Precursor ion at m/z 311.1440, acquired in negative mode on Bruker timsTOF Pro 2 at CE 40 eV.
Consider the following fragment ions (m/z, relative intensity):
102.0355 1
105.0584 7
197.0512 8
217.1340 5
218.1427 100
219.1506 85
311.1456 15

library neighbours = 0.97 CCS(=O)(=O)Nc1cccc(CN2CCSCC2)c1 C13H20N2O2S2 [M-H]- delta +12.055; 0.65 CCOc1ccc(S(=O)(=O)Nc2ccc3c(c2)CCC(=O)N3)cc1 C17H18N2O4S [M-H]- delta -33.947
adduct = [M-H]-
candidate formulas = C15H21F5O (+0.1 ppm), C15H24N2O3S (+1.6 ppm), C14H26ClFO4 (+2.9 ppm), C11H23F2N4O2P (-4.5 ppm), C12H28N2O3S2 (-9.2 ppm); 36 CHNOPSFCl formulas within 10 ppm
formula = C15H24N2O3S
fragments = 219.1506 C13H19N2O-; 218.1427 C13H18N2O-; 217.1340 C13H17N2O-; 197.0512 C9H11NO2S-; 105.0584 C7H7N-
smiles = CCS(=O)(=O)Nc1cccc(CN2CC(C)OC(C)C2)c1
